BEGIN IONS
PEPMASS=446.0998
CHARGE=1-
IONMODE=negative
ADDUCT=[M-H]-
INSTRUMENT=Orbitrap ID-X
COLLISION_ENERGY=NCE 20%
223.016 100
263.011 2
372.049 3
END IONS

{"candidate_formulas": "C22H22ClNO7 (-3.1 ppm), C17H23F5NO3PS (+3.2 ppm), C21H23Cl2N5S (+4.4 ppm), C13H24Cl2F5N5S (+4.7 ppm); 143 CHNOPSFCl formulas within 5 ppm", "formula": "C22H22ClNO7", "precursor_ion": "C22H21ClNO7-", "fragments": "223.016 C11H8ClO3-", "smiles": "COc1cc(NC(=O)COc2cc3oc(=O)c(C)c(C)c3cc2Cl)cc(OC)c1OC"}
